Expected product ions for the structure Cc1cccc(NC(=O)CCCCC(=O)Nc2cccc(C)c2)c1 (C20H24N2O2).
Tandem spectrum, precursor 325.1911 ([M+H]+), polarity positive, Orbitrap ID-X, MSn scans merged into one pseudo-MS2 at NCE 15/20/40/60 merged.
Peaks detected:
55.0542 25
65.0385 14
83.0491 14
91.0542 35
93.0573 15
106.0651 23
108.0807 36
109.0648 14
134.0599 46
172.1120 18
190.1225 59
218.1176 100
